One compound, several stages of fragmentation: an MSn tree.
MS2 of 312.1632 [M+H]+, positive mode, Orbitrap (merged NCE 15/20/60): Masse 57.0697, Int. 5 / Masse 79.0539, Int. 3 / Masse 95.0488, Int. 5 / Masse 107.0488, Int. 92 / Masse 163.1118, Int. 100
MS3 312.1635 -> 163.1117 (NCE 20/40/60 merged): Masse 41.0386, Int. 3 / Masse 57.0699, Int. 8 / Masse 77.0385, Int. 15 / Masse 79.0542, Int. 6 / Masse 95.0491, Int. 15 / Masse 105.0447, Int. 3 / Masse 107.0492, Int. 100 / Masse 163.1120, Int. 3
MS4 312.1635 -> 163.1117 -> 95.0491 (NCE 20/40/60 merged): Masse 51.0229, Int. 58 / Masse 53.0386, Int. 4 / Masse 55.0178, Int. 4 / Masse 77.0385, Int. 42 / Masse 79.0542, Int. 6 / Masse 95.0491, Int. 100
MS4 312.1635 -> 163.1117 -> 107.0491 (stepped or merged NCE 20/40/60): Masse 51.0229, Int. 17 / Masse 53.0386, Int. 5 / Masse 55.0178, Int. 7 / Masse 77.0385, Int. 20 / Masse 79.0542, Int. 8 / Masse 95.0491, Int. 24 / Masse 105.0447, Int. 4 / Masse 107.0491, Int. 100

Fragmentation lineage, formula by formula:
C16H26NO3S+ -(C5H11NO2S)-> C11H15O+ -(C5H8)-> C6H7O+
C16H26NO3S+ -(C5H11NO2S)-> C11H15O+ -(C4H8)-> C7H7O+
Formula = C16H25NO3S
Smiles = c1(OCCCC)ccc(CNC2(C)CCS(=O)(=O)C2)cc1
